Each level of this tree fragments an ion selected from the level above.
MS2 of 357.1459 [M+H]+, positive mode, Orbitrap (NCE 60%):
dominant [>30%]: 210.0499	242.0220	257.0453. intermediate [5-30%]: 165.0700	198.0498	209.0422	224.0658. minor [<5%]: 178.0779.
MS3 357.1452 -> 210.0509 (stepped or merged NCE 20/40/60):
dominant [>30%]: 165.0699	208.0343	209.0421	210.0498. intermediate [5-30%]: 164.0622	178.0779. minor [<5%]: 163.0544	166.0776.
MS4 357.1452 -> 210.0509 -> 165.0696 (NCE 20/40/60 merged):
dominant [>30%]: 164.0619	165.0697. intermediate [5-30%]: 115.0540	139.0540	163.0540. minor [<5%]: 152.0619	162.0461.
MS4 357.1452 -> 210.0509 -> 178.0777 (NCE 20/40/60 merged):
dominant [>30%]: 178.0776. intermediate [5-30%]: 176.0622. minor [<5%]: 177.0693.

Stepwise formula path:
C20H25N2S2+ -(C6H15N2S)-> C14H10S+ -(CHS)-> C13H9+
C20H25N2S2+ -(C6H15N2S)-> C14H10S+ -(S)-> C14H10+
FORMULA	C20H24N2S2
SMILES	CSc1ccc2c(c1)C(N1CCN(C)CC1)Cc1ccccc1S2
